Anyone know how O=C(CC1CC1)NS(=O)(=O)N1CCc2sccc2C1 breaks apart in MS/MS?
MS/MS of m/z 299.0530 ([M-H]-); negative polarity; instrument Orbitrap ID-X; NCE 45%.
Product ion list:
MAJOR:
41.998; 77.965; 79.981; 98.061
MODERATE:
61.970; 79.957
MINOR:
63.962; 217.010; 217.994
